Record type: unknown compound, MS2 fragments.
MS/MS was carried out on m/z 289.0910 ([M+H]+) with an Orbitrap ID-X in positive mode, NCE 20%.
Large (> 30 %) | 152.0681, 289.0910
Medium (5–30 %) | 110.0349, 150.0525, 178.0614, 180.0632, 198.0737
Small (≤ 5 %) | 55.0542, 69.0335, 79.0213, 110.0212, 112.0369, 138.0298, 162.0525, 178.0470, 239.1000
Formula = C11H11F3N4O2
Smiles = FC(F)(F)CN1CCC(c2nc(-c3cocn3)no2)C1
